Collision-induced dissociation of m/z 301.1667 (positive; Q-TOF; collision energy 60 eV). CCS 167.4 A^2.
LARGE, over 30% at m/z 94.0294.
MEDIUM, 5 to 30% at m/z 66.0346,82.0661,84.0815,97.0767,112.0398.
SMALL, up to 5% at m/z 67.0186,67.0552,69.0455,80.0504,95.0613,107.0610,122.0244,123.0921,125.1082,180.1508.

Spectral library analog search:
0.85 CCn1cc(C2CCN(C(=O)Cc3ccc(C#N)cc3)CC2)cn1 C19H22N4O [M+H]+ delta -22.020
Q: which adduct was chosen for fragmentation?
[M+H]+
Formula:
C16H20N4O2
Fragment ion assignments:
97.0767 C5H9N2+; 94.0294 C5H4NO+; 84.0815 C5H10N+
Hallmark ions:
84.0815 = tetrahydropyridinium (piperidine type)
What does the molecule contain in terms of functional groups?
amide; pyridine; piperidine; pyrazole
What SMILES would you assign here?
c1c(C2CCN(C(=O)c3ncccc3O)CC2)cnn1CC
